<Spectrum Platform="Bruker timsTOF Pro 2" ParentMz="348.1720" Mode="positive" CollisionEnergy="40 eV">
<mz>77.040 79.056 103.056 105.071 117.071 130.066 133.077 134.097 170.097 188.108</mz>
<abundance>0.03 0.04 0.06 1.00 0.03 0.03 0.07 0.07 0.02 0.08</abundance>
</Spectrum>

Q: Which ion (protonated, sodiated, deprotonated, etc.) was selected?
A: [M+H]+
Q: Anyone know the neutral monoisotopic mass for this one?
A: 347.1634
Q: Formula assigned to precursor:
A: C21H22N3O2+
Q: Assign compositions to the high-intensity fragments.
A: 188.108 C12H14NO+, 134.097 C9H12N+, 133.077 C8H9N2+, 130.066 C9H8N+, 105.071 C8H9+, 103.056 C8H7+, 79.056 C6H7+, 77.040 C6H5+
Q: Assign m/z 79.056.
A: C6H7+
Q: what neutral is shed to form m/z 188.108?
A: C9H8N2O
Q: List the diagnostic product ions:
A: 77.040 = phenyl
Q: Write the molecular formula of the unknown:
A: C21H21N3O2
Q: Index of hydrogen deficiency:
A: 13
Q: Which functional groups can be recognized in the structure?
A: lactam; benzene ring
Q: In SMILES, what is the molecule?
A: Cc1ccc(-c2noc(C3CC(=O)N(CCc4ccccc4)C3)n2)cc1
Q: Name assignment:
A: 4-[3-(4-methylphenyl)-1,2,4-oxadiazol-5-yl]-1-(2-phenylethyl)pyrrolidin-2-one
